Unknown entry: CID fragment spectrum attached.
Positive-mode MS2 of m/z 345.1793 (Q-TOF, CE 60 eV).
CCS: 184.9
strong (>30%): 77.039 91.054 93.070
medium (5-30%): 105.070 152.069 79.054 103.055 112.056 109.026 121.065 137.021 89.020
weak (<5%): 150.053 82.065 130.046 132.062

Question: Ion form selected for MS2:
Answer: [M+H]+
Question: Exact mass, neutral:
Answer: 344.1712
Question: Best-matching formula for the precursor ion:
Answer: C17H24F3N2O2+
Question: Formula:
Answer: C17H23F3N2O2
Question: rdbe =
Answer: 6
Question: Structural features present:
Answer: amide, tertiary amine, benzene ring, pyrrolidine, trifluoromethyl
Question: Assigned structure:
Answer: C1C(C(F)(F)F)C(C(=O)NCc2ccc(COCC)cc2)CN1C
Question: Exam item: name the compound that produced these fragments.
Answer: (3S,4S)-N-{[4-(ethoxymethyl)phenyl]methyl}-1-methyl-4-(trifluoromethyl)pyrrolidine-3-carboxamide
